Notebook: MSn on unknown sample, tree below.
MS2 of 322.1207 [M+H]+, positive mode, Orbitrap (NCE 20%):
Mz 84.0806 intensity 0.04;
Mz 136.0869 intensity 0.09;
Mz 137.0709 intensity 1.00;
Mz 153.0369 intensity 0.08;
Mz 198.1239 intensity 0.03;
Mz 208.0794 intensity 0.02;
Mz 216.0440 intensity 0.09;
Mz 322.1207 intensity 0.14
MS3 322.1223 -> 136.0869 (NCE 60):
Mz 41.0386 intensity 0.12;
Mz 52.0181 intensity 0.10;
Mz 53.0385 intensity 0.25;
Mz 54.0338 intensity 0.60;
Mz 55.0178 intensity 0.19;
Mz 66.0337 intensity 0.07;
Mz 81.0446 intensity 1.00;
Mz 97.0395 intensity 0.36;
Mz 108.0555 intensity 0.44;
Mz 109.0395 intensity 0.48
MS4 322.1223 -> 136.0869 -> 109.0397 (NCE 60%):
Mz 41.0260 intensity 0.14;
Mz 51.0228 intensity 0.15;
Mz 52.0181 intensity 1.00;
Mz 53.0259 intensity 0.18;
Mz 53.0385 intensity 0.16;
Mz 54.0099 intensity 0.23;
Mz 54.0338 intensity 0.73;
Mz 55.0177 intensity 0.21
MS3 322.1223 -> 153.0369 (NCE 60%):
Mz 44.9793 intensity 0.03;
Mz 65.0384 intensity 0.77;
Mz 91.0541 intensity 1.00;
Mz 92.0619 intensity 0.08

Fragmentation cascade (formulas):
C15H20N3O3S+ -(C8H10O3S)-> C7H10N3+
C15H20N3O3S+ -(C7H11N3O2)-> C8H9OS+
formula: C15H19N3O3S
smiles: Cc1ccc(S(=O)(=O)NCCCn2ncccc2=O)c(C)c1
